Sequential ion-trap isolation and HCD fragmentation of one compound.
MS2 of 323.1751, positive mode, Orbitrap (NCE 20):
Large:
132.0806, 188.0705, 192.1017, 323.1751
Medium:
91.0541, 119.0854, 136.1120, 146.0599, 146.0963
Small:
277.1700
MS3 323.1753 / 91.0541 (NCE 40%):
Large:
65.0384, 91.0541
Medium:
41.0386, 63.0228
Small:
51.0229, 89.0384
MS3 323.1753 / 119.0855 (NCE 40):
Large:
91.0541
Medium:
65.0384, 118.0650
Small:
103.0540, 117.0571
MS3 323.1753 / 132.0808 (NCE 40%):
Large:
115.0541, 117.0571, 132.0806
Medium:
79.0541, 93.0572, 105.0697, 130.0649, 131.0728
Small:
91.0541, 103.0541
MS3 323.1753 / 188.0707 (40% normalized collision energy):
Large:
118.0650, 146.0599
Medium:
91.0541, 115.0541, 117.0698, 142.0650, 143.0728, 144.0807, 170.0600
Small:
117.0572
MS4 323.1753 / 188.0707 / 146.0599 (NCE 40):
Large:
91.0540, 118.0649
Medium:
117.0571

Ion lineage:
C20H23N2O2+, minus C13H16N2O2 gives C7H7+
C20H23N2O2+, minus C11H12N2O2 gives C9H11+
C20H23N2O2+, minus C11H13NO2 gives C9H10N+
C20H23N2O2+, minus C9H13N gives C11H10NO2+, minus C2H2O gives C9H8NO+
Adduct	[M+H]+
Formula	C20H22N2O2
Name	N-(2-phenylpropyl)tryptophan
Smiles	CC(CNC(Cc1c[nH]c2ccccc12)C(=O)O)c1ccccc1
